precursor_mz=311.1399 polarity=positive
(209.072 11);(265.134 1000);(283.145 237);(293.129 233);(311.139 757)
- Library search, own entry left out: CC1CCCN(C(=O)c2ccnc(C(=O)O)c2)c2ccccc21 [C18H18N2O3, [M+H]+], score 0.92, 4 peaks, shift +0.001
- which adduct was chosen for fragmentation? [M+H]+
- Empirical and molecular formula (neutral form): C18H18N2O3
- Report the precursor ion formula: C18H19N2O3+
- Write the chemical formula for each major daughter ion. 293.129 C18H17N2O2+, 283.145 C17H19N2O2+, 265.134 C17H17N2O+
- Connectivity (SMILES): c1(C(=O)N2CCCCCc3ccccc32)ccnc(C(=O)O)c1
- Name: 4-(1,2,3,4,5,6-hexahydro-1-benzazocine-1-carbonyl)pyridine-2-carboxylic acid
- Instrument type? Bruker timsTOF Pro 2
- Energy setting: 20 eV
